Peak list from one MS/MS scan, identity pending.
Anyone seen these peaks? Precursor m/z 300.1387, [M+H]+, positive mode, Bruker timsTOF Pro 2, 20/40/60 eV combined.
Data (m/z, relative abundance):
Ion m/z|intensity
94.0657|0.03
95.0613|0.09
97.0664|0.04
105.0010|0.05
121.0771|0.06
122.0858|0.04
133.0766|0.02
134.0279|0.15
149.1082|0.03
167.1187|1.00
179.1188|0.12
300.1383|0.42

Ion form [M+H]+; neutral M computed as 300.1387 - 1.0073 = 299.1314.
formula_candidates=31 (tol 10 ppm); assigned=C13H21N3O3S; error=+3.5 ppm; rdbe=5
Taking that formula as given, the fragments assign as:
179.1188 C10H15N2O+, loss of C3H7NO2S
167.1187 C9H15N2O+, loss of C4H7NO2S
134.0279 C4H8NO2S+, loss of C9H14N2O
121.0771 C7H9N2+, loss of C6H13NO3S
105.0010 C3H5O2S+, loss of C10H17N3O
97.0664 C6H9O+, loss of C7H13N3O2S
95.0613 C5H7N2+, loss of C8H15NO3S
What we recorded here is N-{[(2R,3S)-2-(1-methyl-1H-pyrazol-5-yl)oxan-3-yl]methyl}cyclopropanesulfonamide, with formula C13H21N3O3S and SMILES C1(c2ccnn2C)OCCCC1CNS(=O)(=O)C1CC1.
